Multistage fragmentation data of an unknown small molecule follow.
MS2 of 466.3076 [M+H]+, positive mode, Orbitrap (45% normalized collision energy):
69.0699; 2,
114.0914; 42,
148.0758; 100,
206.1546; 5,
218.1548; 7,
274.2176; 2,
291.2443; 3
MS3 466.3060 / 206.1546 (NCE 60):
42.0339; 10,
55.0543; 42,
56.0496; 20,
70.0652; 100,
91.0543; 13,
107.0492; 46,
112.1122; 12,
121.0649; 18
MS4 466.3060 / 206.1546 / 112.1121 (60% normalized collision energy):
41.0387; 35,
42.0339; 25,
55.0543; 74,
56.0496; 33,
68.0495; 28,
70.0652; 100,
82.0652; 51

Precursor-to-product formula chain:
C28H40N3O3+, minus C15H20N2O2 gives C13H20NO+, minus C6H6O gives C7H14N+
{"formula": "C28H39N3O3", "name": "JDTic", "smiles": "CC(C)C(CN1CCC(C)(c2cccc(O)c2)C(C)C1)NC(=O)C1Cc2ccc(O)cc2CN1"}
